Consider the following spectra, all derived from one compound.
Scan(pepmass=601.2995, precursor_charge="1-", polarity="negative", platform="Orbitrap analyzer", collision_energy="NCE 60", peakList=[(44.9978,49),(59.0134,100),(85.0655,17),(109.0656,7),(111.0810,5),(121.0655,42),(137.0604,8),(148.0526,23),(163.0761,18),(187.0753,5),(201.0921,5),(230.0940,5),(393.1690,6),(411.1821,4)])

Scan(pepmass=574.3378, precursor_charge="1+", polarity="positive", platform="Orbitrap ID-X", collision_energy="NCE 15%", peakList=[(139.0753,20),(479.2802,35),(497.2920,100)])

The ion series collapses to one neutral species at 556.3013 from 601.2995 as [M+HCOO]-; 556.3040 from 574.3378 as [M+NH4]+.
Question: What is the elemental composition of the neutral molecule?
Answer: C32H44O8
Question: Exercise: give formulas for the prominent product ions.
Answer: from the [M+NH4]+ precursor, 497.2920 C30H41O6+; 479.2802 C30H39O5+; 139.0753 C8H11O2+
Question: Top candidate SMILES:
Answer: OC(C)(C(=O)C=CC(C)(C)OC(C)=O)C1C(O)CC2(C)C3CC=C4C(C=C(O)C(=O)C4(C)C)C3(C)C(=O)CC12C
Question: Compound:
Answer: Cucurbitacin E
Question: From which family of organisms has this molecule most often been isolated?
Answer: Cucurbitaceae
